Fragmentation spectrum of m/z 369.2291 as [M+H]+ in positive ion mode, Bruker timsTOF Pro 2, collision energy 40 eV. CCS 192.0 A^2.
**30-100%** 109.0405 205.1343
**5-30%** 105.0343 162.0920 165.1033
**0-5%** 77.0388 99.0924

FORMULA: C21H28N4O2
SMILES: Cc1nn(C(C)(C)C)cc1C(=O)N1CCCN(C(=O)c2ccccc2)CC1
